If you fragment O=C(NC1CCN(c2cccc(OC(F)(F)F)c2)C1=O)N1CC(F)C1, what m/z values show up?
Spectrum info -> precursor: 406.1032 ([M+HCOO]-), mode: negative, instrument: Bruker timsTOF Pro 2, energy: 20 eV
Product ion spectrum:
peak 82.0299 24, peak 107.0600 33, peak 285.0495 136, peak 314.0645 33, peak 314.0756 97,
peak 340.0841 43, peak 340.0934 141, peak 360.0973 1000
Collision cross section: 191.4
